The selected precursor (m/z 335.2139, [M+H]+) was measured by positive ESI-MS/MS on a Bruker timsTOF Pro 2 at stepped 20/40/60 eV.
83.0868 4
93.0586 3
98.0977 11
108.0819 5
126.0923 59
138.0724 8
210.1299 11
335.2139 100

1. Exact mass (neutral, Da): 334.2057
2. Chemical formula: C19H27FN2O2
3. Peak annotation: 210.1299 C12H17FNO+; 138.0724 C8H9FN+; 126.0923 C7H12NO+; 98.0977 C6H12N+; 83.0868 C6H11+
4. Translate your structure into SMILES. CC1CC(C(=O)N2CC(c3cccc(F)c3)OCC2(C)C)CCN1
